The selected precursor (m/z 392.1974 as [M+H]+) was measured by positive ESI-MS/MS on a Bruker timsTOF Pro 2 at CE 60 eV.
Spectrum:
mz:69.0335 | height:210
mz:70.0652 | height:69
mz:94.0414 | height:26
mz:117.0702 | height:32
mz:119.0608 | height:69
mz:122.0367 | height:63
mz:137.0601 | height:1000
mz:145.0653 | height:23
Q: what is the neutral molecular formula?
C23H25N3O3
Fragment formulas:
137.0601 C8H9O2+, 119.0608 C7H7N2+, 117.0702 C9H9+, 70.0652 C4H8N+, 69.0335 C4H5O+
Suggested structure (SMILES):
COc1cc(CN2CCCC2c2nc3ccccc3[nH]2)ccc1OC(=O)C1CC1
